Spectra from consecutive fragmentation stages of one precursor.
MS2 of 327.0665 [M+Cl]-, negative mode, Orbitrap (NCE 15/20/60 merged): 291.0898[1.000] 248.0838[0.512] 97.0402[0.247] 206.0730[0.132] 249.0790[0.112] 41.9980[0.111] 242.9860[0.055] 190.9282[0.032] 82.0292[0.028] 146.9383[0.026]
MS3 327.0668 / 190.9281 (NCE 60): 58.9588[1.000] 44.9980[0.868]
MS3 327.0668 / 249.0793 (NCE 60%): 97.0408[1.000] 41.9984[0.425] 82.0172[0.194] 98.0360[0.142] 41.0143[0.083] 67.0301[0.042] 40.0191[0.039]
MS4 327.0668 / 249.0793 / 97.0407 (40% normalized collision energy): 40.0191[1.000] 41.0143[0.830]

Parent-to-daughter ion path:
C13H13ClFN4O3-, minus C2H3ClO gives C11H10FN4O2-, minus C7H5FN2O gives C4H5N2O-
Q: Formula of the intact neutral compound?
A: C13H13FN4O3
Q: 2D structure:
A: Cc1cc(NC(=O)CNc2ccc(F)c(C(N)=O)c2)no1
